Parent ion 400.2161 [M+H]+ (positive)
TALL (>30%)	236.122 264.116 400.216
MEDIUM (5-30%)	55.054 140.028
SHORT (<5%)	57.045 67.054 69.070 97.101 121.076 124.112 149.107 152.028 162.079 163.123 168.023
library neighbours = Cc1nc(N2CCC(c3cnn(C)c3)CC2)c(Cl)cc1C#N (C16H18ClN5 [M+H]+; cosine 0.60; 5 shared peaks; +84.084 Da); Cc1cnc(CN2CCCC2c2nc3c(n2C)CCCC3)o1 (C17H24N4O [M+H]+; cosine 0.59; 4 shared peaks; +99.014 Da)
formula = C21H29N5OS
fragments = 264.116 C13H18N3OS+, 236.122 C12H18N3S+, 149.107 C9H13N2+, 140.028 C5H6N3S+, 121.076 C7H9N2+, 97.101 C7H13+, 55.054 C4H7+
groups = amide; aniline nitrogen; thioether; benzene ring; piperidine; pyrimidine
smiles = CCC1CCCCN1c1cc(SCC(=O)Nc2ccc(N(C)C)cc2)ncn1
name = N-[4-(DIMETHYLAMINO)PHENYL]-2-{[6-(2-ETHYLPIPERIDIN-1-YL)PYRIMIDIN-4-YL]SULFANYL}ACETAMIDE
instrument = Orbitrap ID-X, MSn scans merged into one pseudo-MS2
collision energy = merged NCE 15/20/30/40/60
